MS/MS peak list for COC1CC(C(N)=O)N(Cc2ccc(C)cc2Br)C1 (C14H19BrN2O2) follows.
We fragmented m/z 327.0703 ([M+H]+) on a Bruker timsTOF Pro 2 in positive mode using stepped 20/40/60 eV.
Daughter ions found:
>30%	182.9812 [C8H8Br+] 282.0495 [C13H17BrNO+]
5-30%	103.0552 [C8H7+] 104.0632 [C8H8+] 327.0708 [C14H20BrN2O2+]
<5%	78.0477 [C6H6+]
